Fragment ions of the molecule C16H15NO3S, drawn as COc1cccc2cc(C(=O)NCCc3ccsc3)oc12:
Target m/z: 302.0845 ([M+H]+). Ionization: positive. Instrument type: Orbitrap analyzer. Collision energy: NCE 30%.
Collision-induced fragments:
(62.0183,0.21); (111.0261,1.00); (149.0596,0.05); (175.0390,0.60); (192.0655,0.35)
